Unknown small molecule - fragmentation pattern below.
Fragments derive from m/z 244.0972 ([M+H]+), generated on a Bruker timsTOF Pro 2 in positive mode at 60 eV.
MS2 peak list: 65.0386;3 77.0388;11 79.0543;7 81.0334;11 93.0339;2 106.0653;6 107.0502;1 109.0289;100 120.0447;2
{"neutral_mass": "243.0895", "fragments": "109.0289 C6H5O2+; 106.0653 C7H8N+; 81.0334 C5H5O+; 79.0543 C6H7+; 77.0388 C6H5+", "formula": "C14H13NO3", "rdbe": "9", "smiles": "Cc1ccoc1C(=O)N1CCOc2ccccc21"}
